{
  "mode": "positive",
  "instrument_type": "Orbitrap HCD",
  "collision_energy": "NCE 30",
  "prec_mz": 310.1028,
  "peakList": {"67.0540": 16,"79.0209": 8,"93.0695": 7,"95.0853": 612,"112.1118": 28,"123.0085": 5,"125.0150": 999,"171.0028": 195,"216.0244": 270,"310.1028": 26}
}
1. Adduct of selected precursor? [M+H]+
2. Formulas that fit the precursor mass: C16H20ClNOS (+0.4 ppm), C12H21FNO3PS (-2.8 ppm), C14H19N3OS2 (-4.6 ppm); 24 CHNOPSFCl formulas within 5 ppm
3. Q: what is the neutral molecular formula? C16H20ClNOS
4. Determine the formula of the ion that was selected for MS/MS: C16H21ClNOS+
5. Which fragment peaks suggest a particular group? 125.0150 = chlorobenzyl
6. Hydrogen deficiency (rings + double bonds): 7
7. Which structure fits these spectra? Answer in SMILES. C12CCC(C1)C(NC(=O)CSCc1ccccc1Cl)C2
8. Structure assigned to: N-bicyclo[2.2.1]hept-2-yl-2-[(2-chlorobenzyl)sulfanyl]acetamide
